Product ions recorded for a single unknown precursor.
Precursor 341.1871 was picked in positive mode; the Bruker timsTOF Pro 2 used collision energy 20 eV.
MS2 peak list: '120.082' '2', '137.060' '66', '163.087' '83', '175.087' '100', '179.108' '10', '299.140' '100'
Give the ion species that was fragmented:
[M+H]+
Theoretical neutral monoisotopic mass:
340.1787
State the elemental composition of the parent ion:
C20H25N2O3+
Interpreted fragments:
299.140 C17H19N2O3+, 179.108 C11H15O2+, 175.087 C10H11N2O+, 163.087 C9H11N2O+, 137.060 C8H9O2+
Assignment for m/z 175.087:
C10H11N2O+
Characteristic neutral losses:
C3H6 (propene) to 299.140
Assigned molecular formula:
C20H24N2O3
Equivalents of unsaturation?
10
Structural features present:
lactam, methoxy, aniline nitrogen, benzene ring
Putative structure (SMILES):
COc1cc(CNc2ccc3c(c2)C(=O)NCC3)ccc1OC(C)C
